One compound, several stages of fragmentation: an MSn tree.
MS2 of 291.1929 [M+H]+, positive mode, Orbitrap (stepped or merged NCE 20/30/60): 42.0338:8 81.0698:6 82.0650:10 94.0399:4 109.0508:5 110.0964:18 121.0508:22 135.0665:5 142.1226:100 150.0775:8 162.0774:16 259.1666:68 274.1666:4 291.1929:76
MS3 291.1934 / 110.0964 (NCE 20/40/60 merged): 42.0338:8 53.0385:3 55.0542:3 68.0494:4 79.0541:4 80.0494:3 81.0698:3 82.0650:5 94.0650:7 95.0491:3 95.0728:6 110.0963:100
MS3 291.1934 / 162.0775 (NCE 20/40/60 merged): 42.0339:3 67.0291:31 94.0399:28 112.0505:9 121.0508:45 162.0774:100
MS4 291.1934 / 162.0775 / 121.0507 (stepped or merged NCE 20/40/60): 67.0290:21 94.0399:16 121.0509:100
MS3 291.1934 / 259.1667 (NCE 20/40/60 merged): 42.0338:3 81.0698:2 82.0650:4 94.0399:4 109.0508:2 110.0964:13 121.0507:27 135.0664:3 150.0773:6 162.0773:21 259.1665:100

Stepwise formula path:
C14H23N6O+, minus C7H11N5O gives C7H12N+
C14H23N6O+, minus C7H15NO gives C7H8N5+, minus C2H3N gives C5H5N4+
C14H23N6O+, minus CH4O gives C13H19N6+
FORMULA	C14H22N6O
SMILES	COCC1(CNc2nccn3c(C)nnc23)CCNCC1
